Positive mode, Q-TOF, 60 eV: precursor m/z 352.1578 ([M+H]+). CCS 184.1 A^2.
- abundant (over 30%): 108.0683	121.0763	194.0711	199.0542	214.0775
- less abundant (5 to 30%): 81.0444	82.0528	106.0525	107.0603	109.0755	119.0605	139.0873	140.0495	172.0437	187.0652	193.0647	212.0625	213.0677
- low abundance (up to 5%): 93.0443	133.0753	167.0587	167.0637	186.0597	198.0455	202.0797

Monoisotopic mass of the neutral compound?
351.1495
Write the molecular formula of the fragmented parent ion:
C19H19FN5O+
How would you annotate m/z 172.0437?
C10H5FN2+
Neutral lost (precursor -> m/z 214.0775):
C7H10N2O
What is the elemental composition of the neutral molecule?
C19H18FN5O
DBE:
13
Substructure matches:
aniline nitrogen; nitrile; benzene ring; pyridine; imidazole; aryl fluoride
Annotated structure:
Cc1cc(F)cc2c(NCC3CCOC3c3ncc[nH]3)c(C#N)cnc12
Which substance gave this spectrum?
6-fluoro-4-({[(2R,3S)-2-(1H-imidazol-2-yl)oxolan-3-yl]methyl}amino)-8-methylquinoline-3-carbonitrile
